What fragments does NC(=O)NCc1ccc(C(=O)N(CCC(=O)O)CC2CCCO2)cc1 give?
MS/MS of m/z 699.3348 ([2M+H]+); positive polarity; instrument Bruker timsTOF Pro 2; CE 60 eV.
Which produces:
above 30% of base peak:
177.067
5-30%:
114.093 163.040
below 5%:
84.045 94.068 158.096 160.041 160.050 350.172
